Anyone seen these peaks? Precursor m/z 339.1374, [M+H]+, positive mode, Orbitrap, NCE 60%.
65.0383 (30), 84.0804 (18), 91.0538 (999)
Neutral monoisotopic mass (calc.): 338.1300. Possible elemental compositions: C16H22N2O4S (+0.3 ppm), C14H24FO6P (+2.0 ppm), C11H22F4N2O3S (+4.1 ppm), C18H24Cl2N2 (-4.5 ppm), C18H23ClO4 (+4.8 ppm); 34 CHNOPSFCl formulas within 5 ppm. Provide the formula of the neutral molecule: C16H22N2O4S. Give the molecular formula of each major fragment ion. 91.0538 C7H7+. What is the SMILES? O=C(O)C1CCCN(S(=O)(=O)N(Cc2ccccc2)C2CC2)C1.
